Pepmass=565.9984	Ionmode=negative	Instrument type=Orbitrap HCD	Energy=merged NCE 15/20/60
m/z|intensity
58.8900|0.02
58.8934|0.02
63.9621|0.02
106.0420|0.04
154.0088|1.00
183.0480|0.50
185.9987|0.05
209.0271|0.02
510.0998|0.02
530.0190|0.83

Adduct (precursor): [M+Cl]-
What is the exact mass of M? 531.0286
Based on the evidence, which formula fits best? C23H18Cl2F3NO4S
Identify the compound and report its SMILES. c1c(NC(=O)Cc2ccc(S(=O)(=O)CC)cc2)cc(Cl)c(-c2ccccc2OC(F)(F)F)c1Cl
